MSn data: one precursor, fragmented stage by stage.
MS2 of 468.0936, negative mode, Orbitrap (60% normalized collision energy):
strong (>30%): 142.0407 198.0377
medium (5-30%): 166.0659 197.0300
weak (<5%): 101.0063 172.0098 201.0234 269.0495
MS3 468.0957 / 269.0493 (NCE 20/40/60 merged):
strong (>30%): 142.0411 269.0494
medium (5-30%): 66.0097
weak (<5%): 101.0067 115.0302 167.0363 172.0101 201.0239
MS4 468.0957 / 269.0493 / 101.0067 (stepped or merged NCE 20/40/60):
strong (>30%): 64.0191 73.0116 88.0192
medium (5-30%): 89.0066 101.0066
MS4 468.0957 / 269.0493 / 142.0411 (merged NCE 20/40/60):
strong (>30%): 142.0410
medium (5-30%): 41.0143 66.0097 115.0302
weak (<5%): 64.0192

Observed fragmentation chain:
C25H18N5OS2-, minus C12H9NS gives C13H9N4OS-, minus C9H4N4 gives C4H5OS-
Adduct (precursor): [M-H]-. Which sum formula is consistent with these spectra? C25H19N5OS2. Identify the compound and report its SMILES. CCC(Sc1nnc2c(n1)[nH]c1ccccc12)C(=O)N1c2ccccc2Sc2ccccc21. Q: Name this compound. inauhzin.
